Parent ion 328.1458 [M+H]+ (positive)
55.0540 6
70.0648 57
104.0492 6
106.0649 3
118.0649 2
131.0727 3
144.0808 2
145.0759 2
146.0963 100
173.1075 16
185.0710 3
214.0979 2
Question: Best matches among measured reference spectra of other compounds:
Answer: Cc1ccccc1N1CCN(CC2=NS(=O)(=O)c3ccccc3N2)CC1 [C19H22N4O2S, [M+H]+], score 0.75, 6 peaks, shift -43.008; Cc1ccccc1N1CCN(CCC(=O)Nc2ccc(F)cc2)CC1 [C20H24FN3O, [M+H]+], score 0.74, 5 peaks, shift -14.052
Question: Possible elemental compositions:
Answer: C10H20ClF2N7O (-0.2 ppm), C18H18FN3O2 (+0.7 ppm), C15H22ClF4N (+2.5 ppm), C15H19F2N3O3 (-2.8 ppm); 22 CHNOPSFCl formulas within 5 ppm
Question: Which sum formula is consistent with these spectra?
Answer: C18H18FN3O2
Question: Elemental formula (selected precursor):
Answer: C18H19FN3O2+
Question: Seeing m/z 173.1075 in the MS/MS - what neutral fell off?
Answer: C7H6FNO2
Question: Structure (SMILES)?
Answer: O=C(Nc1cccc(F)c1)NC1CCCN(c2ccccc2)C1=O
Question: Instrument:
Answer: Orbitrap ID-X
Question: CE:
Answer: 60% (normalized)
